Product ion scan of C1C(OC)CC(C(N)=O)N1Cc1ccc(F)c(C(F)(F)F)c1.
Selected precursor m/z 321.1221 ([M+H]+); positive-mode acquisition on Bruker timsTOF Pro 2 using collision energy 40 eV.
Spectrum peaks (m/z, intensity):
mass=177.033, height=100; mass=244.075, height=12; mass=276.101, height=8
CCS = 167.8
